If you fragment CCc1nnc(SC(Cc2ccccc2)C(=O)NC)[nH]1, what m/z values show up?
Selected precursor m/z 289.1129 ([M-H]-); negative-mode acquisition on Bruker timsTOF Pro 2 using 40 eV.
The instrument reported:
Strong [above 30% of base peak]: [128.0288 [C4H6N3S-]]
Medium [5-30%]: [96.0571 [C4H6N3-] / 99.0157 [C4H5NS-] / 127.0210]
Weak [below 5%]: [110.0604 / 125.0833]
